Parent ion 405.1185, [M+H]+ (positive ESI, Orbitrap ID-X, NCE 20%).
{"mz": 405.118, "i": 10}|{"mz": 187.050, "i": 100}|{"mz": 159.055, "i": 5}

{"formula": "C19H15F3N4O3", "groups": "amide, benzene ring, pyridine, pyrimidine, trifluoromethyl", "smiles": "c1cccc2ncn(CC(=O)N3CC(Oc4ccnc(C(F)(F)F)c4)C3)c(=O)c12"}
